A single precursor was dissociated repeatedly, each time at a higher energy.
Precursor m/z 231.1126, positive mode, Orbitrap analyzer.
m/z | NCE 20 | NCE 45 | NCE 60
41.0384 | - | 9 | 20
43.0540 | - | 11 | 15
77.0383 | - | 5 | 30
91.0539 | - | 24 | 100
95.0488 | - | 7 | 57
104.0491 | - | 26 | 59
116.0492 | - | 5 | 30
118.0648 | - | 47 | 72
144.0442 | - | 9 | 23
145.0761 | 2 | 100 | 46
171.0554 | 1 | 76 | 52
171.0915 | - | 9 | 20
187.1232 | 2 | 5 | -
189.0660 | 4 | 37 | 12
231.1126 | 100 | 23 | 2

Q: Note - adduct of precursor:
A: [M+H]+
Q: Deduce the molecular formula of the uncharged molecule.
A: C13H14N2O2
Q: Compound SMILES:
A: O=C(O)c1cnn(-c2ccccc2)c1C(C)C
